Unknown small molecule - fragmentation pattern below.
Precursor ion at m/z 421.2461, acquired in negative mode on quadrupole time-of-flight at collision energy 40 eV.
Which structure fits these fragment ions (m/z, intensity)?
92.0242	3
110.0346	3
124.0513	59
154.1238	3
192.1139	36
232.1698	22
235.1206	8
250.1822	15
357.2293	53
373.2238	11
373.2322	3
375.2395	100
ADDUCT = [M+HCOO]-
FORMULA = C20H32N4O3
SMILES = COc1ccnc(N2CCC(C(=O)NCC3(CCO)CCCCC3)CC2)n1
